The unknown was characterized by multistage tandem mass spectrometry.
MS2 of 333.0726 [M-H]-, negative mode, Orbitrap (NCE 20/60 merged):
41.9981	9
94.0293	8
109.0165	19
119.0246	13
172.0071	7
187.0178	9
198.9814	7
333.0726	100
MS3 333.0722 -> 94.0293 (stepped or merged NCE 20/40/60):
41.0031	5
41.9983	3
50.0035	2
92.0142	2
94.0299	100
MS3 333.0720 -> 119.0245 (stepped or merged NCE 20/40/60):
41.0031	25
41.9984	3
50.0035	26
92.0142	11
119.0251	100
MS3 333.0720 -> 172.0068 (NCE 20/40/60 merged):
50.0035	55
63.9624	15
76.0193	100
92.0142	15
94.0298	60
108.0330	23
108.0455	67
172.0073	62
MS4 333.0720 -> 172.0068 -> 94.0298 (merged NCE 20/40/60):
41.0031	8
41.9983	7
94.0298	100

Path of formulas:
C13H15F2N2O4S- -(C8H11F2NO3S)-> C5H4NO-
C13H15F2N2O4S- -(C7H9F2NO)-> C6H6NO3S- -(CH2O2S)-> C5H4NO-
MolecularFormula: C13H16F2N2O4S
Propose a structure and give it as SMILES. COc1ccc(S(=O)(=O)NC(=O)C2CCC(F)(F)CC2)cn1
